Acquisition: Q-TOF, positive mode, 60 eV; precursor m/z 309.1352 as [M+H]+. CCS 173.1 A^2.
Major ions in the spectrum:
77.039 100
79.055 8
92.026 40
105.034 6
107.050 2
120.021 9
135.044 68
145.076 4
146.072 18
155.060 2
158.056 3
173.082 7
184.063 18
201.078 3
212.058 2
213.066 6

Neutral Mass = 308.1273
Precursor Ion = C17H17N4O2+
Fragments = 146.072 C8H8N3+, 135.044 C8H7O2+, 77.039 C6H5+
Diagnostic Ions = 135.044 = methylenedioxybenzyl or methoxybenzoyl; 105.034 = benzoyl; 77.039 = phenyl
Formula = C17H16N4O2
Rdbe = 12
Groups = amide, methoxy, benzene ring, pyridine, pyrazole
Smiles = COc1ccccc1C(=O)Nc1cnccc1-n1cc(C)cn1
